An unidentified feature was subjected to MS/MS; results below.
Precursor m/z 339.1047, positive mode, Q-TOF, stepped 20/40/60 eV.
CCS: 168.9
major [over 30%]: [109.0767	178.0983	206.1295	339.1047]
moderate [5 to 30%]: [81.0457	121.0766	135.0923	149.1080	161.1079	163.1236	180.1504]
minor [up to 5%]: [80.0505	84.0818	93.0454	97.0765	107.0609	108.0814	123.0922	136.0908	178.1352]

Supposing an [M+H]+ ion, M works out to 339.1047 - 1.0073 = 338.0974 Da.
Taking C15H19ClN4OS from the 90 candidates at 10 ppm (+1.8 ppm error, RDBE 8).
Peak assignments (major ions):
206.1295 C11H16N3O+, loss of C4H4ClNS
180.1504 C10H18N3+, loss of C5H2ClNOS
178.0983 C9H12N3O+, loss of C6H8ClNS
163.1236 C10H15N2+, loss of C5H5ClN2OS
149.1080 C9H13N2+, loss of C6H7ClN2OS
135.0923 C8H11N2+, loss of C7H9ClN2OS
121.0766 C7H9N2+, loss of C8H11ClN2OS
109.0767 C6H9N2+, loss of C9H11ClN2OS
81.0457 C4H5N2+, loss of C11H15ClN2OS
The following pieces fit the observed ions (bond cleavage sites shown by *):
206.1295 *C(=O)N1CCC(c2cnn(CC)c2)CC1
180.1504 *N1CCC(c2cnn(CC)c2)CC1
178.0983 *C(=O)N1CCC(c2cnn(*)c2)CC1
163.1236 *CCC(CC*)c1cnn(CC)c1
Here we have N-(2-chlorothiophen-3-yl)-4-(1-ethyl-1H-pyrazol-4-yl)piperidine-1-carboxamide, C15H19ClN4OS, whose SMILES is CCn1cc(C2CCN(C(=O)Nc3ccsc3Cl)CC2)cn1.
